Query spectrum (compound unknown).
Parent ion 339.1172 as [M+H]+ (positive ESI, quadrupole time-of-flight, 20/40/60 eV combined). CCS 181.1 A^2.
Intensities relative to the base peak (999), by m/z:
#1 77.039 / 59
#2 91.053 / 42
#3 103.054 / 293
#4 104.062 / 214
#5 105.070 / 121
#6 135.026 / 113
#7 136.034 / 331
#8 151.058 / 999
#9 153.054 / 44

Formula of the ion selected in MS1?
C19H19N2O2S+
Formula:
C19H18N2O2S
DBE:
12
Name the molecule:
N-[2-(methylsulfanyl)-1-phenylethyl]-1-oxo-1,2-dihydroisoquinoline-3-carboxamide
Canonical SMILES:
CSCC(NC(=O)c1cc2ccccc2c(=O)[nH]1)c1ccccc1
